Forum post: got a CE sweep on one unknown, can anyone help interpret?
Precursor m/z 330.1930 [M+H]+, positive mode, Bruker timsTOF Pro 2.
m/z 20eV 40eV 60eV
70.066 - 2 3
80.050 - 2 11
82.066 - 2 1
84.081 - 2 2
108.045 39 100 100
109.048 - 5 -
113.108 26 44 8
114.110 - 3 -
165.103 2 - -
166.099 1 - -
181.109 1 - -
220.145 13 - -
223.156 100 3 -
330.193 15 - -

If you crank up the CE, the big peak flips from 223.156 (C11H19N4O+) to 108.045 (C6H6NO+).
Q: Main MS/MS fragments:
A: 223.156 C11H19N4O+; 220.145 C12H18N3O+; 113.108 C6H13N2+; 108.045 C6H6NO+; 80.050 C5H6N+
Q: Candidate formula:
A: C17H23N5O2
Q: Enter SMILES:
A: Cc1[nH]ccc1C(=O)N1CCCN(Cc2noc(C3CC3)n2)CC1
Q: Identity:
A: 1-[(5-cyclopropyl-1,2,4-oxadiazol-3-yl)methyl]-4-(2-methyl-1H-pyrrole-3-carbonyl)-1,4-diazepane
